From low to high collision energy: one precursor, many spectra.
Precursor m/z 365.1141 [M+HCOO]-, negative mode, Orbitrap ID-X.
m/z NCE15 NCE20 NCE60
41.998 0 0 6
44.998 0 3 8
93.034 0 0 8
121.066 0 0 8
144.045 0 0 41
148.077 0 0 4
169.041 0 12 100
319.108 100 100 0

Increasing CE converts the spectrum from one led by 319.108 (C19H15N2O3-) to one led by 169.041 (C10H5N2O-).
Give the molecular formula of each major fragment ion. 319.108 C19H15N2O3-, 169.041 C10H5N2O-, 144.045 C9H6NO-
What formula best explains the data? C19H16N2O3
What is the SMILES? O1c2ccccc2C(NC(=O)c2c[nH]c(=O)c3ccccc23)C1C
